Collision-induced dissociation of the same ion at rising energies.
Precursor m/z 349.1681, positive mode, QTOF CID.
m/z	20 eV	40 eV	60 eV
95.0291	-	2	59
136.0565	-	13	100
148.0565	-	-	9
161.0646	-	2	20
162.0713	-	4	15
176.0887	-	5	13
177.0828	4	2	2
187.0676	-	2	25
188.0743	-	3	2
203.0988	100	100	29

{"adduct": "[M+H]+", "formula": "C17H21FN4O3", "smiles": "CCOC(=O)NCC(=O)NC(C)c1cnn(-c2ccc(F)cc2)c1C"}
